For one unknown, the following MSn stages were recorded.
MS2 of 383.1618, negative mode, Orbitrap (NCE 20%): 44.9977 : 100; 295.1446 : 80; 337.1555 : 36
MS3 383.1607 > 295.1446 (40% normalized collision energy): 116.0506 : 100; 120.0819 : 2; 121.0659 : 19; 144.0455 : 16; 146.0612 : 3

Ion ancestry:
C21H23N2O5- -(C3H4O3)-> C18H19N2O2-
1. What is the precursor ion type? [M+HCOO]-
2. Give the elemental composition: C20H22N2O3
3. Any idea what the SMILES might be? COc1cc(C)cc(CNC(=O)C2Cc3ccccc3N2C(C)=O)c1
